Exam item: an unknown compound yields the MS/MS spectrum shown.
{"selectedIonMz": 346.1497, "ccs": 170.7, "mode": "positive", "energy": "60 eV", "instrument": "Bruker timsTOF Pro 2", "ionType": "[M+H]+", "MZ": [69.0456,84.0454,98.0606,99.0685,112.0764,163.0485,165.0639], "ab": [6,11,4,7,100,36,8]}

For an [M+H]+ ion, the uncharged species has mass 346.1497 - 1.0073 = 345.1424 Da.
formula_candidates=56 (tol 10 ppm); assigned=C14H18F3N5O2; error=+3.4 ppm; rdbe=7
Main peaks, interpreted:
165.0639 C6H8F3N2+, loss of C8H11N3O2
163.0485 C6H6F3N2+, loss of C8H13N3O2
112.0764 C6H10NO+, loss of C8H9F3N4O
98.0606 C5H8NO+, loss of C9H11F3N4O
84.0454 C4H6NO+, loss of C10H13F3N4O
69.0456 C3H5N2+, loss of C11H14F3N3O2
Observed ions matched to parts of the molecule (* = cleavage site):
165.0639 *Cc1nccn1CC(F)(F)F
163.0485 *Cc1nccn1CC(F)(F)F
112.0764 *CN1CCOC(C)C1*
98.0606 *C1C(C)OCCN1*
Output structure Cc1noc(C2C(C)OCCN2Cc2nccn2CC(F)(F)F)n1, formula C14H18F3N5O2.
The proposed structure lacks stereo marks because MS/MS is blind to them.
